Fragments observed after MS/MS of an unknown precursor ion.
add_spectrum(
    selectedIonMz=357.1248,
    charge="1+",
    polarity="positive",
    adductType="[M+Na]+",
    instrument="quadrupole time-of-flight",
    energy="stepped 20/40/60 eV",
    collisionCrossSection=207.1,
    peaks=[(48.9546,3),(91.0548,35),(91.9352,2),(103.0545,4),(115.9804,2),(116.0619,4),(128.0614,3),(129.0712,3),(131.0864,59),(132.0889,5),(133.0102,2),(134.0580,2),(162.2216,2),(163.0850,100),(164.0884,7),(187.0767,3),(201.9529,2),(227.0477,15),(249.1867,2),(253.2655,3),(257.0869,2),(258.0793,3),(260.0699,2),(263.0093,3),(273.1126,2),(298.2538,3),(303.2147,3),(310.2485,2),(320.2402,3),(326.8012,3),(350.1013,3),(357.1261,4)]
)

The [M+Na]+ assignment implies a neutral mass of 357.1248 - 22.9892 = 334.1356 Da.
Got 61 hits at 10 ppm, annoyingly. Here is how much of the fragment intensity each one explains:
C17H22N2O3S +1.4 ppm, 88%
C12H23ClN6OS +4.0 ppm, 84%
C18H15FN6 +4.1 ppm, 85%
C11H23N6O2PS +4.5 ppm, 88%
C14H21ClF2N4O -4.8 ppm, 84%
Equal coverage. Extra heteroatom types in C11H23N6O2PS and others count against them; C17H22N2O3S stands (+1.4 ppm, RDBE 8).
Product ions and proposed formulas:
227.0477 C9H11N2O3S+, loss of C8H11Na
163.0850 C7H12N2NaO+, loss of C10H10O2S
131.0864 C10H11+, loss of C7H11N2NaO3S
103.0545 C8H7+, loss of C9H15N2NaO3S
91.0548 C7H7+, loss of C10H15N2NaO3S; benzyl/tropylium
Identity: 5-butyl-3-[(1,2,3,4-tetrahydronaphthalene-1-sulfonyl)methyl]-1,2,4-oxadiazole, C17H22N2O3S, structure C(C)CCc1nc(CS(=O)(=O)C2CCCc3ccccc32)no1.
Exact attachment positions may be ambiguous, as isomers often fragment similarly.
